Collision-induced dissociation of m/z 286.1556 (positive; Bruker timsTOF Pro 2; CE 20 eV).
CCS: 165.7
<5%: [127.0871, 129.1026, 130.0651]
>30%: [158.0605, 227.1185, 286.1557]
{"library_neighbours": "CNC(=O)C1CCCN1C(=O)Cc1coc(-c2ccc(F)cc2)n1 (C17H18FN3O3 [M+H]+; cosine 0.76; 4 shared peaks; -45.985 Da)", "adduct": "[M+H]+", "formula": "C16H19N3O2", "groups": "amide, tertiary amine, benzene ring, pyridine, pyrrolidine", "smiles": "CNC(=O)C1CCCN1Cc1cc2ccccc2[nH]c1=O"}
